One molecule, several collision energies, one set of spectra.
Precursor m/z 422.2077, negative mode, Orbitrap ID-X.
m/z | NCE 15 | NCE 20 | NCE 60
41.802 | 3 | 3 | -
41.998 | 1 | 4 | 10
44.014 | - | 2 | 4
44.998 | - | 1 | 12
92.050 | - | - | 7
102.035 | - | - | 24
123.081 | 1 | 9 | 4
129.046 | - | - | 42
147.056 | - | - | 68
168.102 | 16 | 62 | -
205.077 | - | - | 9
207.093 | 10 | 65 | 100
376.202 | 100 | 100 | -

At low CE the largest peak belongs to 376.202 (C23H26N3O2-); by high CE, 207.093 (C14H11N2-) is largest.
1. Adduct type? [M+HCOO]-
2. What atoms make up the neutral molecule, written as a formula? C23H27N3O2
3. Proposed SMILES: O=C(NC1CCCCCC1CO)C(c1ccccc1)n1cnc2ccccc21
